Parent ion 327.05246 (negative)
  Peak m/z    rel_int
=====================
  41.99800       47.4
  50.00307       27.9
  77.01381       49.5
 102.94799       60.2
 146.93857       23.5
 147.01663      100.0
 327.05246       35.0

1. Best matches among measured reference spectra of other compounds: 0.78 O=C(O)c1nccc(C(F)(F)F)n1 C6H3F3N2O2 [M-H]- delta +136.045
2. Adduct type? [M-H]-
3. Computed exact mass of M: 328.0606
4. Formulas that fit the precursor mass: C9H18FN4O2PS2 (+1.4 ppm), C13H11F3N4OS (-2.5 ppm), C9H13F5O7 (+4.9 ppm); 45 CHNOPSFCl formulas within 5 ppm
5. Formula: C13H11F3N4OS
6. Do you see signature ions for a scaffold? 41.99800 = cyanate
7. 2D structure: O=C(Nc1nc2c(s1)CCCC2)c1nccc(C(F)(F)F)n1
8. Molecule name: N-(4,5,6,7-tetrahydro-1,3-benzothiazol-2-yl)-4-(trifluoromethyl)pyrimidine-2-carboxamide
9. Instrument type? Orbitrap ID-X
10. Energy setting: NCE 45
